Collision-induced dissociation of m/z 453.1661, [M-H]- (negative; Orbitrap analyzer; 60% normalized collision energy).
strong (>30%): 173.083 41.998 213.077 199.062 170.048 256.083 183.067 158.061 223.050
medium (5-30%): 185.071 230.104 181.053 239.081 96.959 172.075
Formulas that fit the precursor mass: C17H29ClF2N6O2S (+1.0 ppm), C20H28ClFN6OS (+3.5 ppm), C25H22N6O3 (-4.3 ppm); 123 CHNOPSFCl formulas within 5 ppm
Formula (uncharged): C25H22N6O3
Fragment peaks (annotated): 256.083 C12H10N5O2-; 213.077 C11H9N4O-; 199.062 C10H7N4O-; 173.083 C9H9N4-; 41.998 CNO-
Diagnostic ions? 41.998 = cyanate
In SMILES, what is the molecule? Cc1nc(-c2ccc(NC(=O)CN3C(=O)NC(C)(c4ccc5ccccc5c4)C3=O)cc2)n[nH]1
